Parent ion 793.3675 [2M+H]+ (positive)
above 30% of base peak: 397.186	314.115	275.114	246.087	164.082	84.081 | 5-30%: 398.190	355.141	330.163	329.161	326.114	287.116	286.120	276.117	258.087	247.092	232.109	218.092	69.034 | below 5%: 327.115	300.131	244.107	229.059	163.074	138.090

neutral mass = 396.1798
formula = C21H24N4O4
fragments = 275.114 C13H15N4O3+; 246.087 C12H12N3O3+; 84.081 C5H10N+
groups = amide, lactam, benzene ring
smiles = O=C(Nc1ccc(OCc2noc(C3CC3)n2)cc1)C1CC(=O)N(CC2CC2)C1
instrument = Bruker timsTOF Pro 2
collision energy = 60 eV
ccs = 279.5
